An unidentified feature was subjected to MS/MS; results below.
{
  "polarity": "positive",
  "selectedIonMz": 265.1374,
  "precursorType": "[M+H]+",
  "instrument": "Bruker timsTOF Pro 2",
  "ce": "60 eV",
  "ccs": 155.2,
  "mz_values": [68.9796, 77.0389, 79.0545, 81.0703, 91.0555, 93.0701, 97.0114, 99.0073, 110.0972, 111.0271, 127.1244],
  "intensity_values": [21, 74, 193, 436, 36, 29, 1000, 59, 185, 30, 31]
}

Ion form [M+H]+; neutral M computed as 265.1374 - 1.0073 = 264.1301.
Taking C14H20N2OS from the 16 candidates at 10 ppm (+1.9 ppm error, RDBE 6).
Peak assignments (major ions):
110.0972 C7H12N+, loss of C7H9NOS
97.0114 C5H5S+, loss of C9H16N2O
81.0703 C6H9+, loss of C8H12N2OS
79.0545 C6H7+, loss of C8H14N2OS
77.0389 C6H5+, loss of C8H16N2OS
Spectrum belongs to 1-{4-amino-octahydrocyclopenta[c]pyrrol-2-yl}-3-(thiophen-2-yl)propan-1-one (C14H20N2OS); structure given as NC1CCC2CN(C(=O)CCc3cccs3)CC12.
